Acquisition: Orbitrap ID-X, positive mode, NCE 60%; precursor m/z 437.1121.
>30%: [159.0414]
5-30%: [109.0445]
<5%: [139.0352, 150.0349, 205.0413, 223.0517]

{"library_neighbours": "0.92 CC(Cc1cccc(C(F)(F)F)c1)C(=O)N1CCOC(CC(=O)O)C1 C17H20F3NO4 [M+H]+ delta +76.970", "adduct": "[M+H]+", "formula": "C21H16F4N2O4", "fragments": "159.0414 C8H6F3+, 109.0445 C7H6F+", "diagnostic_ions": "109.0445 = fluorobenzyl", "smiles": "CCOC(=O)c1nn(-c2ccc(F)cc2)c(=O)cc1OCc1cccc(C(F)(F)F)c1"}
